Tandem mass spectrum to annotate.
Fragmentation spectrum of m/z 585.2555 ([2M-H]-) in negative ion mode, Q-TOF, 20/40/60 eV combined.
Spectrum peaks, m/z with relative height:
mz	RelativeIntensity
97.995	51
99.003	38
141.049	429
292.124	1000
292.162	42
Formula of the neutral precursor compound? C13H19N5OS. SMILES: Cc1c(CNC(=O)Nc2ncc(C(C)C)s2)cnn1C.
